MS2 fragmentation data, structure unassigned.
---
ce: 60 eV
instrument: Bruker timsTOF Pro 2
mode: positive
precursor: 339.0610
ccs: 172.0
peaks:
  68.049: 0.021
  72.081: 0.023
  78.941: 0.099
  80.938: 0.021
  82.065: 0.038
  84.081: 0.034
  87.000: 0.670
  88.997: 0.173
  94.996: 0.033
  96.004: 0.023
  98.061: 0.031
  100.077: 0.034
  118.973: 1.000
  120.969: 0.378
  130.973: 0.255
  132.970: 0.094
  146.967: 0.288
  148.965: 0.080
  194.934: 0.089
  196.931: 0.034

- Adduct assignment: [M+H]+
- For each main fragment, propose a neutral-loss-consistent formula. 194.934 C5H4ClO2S2+, 84.081 C5H10N+, 82.065 C5H8N+
- The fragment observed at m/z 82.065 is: C5H8N+
- m/z 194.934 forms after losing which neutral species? C7H16N2O
- Formula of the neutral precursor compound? C12H19ClN2O3S2
- Structure, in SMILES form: Cc1cc(S(=O)(=O)N2CCOC(CN(C)C)C2)sc1Cl
